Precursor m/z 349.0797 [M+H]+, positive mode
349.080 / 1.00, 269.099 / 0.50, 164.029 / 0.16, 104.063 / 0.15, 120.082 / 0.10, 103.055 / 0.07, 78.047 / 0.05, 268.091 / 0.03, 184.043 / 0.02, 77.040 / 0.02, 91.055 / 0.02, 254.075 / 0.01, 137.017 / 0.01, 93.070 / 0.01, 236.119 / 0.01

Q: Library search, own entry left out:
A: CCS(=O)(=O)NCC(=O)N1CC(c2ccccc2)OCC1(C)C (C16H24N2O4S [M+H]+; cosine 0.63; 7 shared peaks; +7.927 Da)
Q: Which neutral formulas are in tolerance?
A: C15H16N4O2S2 (+2.7 ppm), C12H12N8O3S (-8.3 ppm), C13H18Cl2N4O3 (-9.1 ppm); 119 CHNOPSFCl formulas within 10 ppm
Q: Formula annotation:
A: C15H16N4O2S2
Q: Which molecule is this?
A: (3-{[methyl({thieno[3,2-d]pyrimidin-4-yl})amino]methyl}phenyl)methanesulfonamide
Q: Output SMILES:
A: CN(Cc1cccc(CS(N)(=O)=O)c1)c1ncnc2ccsc12
Q: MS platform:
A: Bruker timsTOF Pro 2
Q: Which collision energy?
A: stepped 20/40/60 eV
Q: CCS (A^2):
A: 169.8
